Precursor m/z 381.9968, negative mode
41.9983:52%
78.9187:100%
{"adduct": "[M+Cl]-", "formula": "C15H14BrN3O2", "diagnostic_ions": "78.9187 = bromide; 41.9983 = cyanate", "rdbe": "10", "groups": "amide; benzene ring; pyridine; aryl bromide", "smiles": "O=C(NCCNC(=O)c1ccccc1Br)c1ccncc1", "instrument": "Orbitrap ID-X", "collision_energy": "60% (normalized)"}
